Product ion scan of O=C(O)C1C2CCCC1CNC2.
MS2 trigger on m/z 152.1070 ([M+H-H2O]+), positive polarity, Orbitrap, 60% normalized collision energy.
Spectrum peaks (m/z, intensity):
peak_mz | rel_int | label
:--- | :--- | :---
55.054 | 30 | C4H7+
56.049 | 100 | C3H6N+
67.054 | 74 | C5H7+
79.054 | 28 | C6H7+
93.057 | 17 | C6H7N+
93.069 | 15 | C7H9+
95.049 | 32 | C6H7O+
95.085 | 48 | C7H11+
